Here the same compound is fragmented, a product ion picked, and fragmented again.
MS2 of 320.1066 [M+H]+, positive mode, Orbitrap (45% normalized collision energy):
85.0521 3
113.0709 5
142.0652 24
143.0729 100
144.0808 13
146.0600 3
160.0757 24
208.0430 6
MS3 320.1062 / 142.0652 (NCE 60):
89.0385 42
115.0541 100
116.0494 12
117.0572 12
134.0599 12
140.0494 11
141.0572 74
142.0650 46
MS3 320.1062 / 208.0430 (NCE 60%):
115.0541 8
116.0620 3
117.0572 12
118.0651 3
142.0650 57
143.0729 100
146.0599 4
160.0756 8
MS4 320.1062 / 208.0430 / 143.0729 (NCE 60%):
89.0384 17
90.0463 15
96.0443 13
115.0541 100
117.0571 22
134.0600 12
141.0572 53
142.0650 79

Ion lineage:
C15H18N3O3S+, minus C5H10N2O3S gives C10H8N+
C15H18N3O3S+, minus C5H8N2O gives C10H10NO2S+, minus HO2S gives C10H9N+
Which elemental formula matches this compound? C15H17N3O3S. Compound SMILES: Cc1ccc(S(=O)(=O)N(C)C2CCNC2=O)c2cccnc12. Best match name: N,8-dimethyl-N-(2-oxopyrrolidin-3-yl)quinoline-5-sulfonamide.
